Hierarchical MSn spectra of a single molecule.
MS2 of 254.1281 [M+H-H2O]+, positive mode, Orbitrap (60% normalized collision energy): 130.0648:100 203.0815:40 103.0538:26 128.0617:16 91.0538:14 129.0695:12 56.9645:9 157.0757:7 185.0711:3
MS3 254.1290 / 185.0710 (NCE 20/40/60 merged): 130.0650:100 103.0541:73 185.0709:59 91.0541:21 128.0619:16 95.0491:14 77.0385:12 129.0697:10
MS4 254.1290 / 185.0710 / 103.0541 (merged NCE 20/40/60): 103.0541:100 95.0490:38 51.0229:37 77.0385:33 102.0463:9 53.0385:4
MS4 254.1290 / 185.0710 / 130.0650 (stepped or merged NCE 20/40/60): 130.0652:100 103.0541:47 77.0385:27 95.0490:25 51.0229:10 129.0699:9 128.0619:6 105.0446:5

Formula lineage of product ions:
C15H16N3O+, minus C4H7N gives C11H9N2O+, minus C2HNO gives C9H8N+
Formula	C15H17N3O2
Smiles	Cc1ccc(-c2cc(C(=O)NC3(CO)CC3)[nH]n2)cc1
